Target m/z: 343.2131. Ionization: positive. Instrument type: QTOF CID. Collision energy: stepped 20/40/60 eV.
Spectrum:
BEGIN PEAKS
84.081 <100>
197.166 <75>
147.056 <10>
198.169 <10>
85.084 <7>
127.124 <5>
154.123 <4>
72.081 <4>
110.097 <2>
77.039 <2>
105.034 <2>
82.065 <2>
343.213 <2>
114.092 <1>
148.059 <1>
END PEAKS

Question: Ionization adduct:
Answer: [M+H]+
Question: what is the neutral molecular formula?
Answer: C19H26N4O2
Question: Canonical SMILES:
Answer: CC(C)C(=O)N1CCC(NC(C)c2nnc(-c3ccccc3)o2)CC1
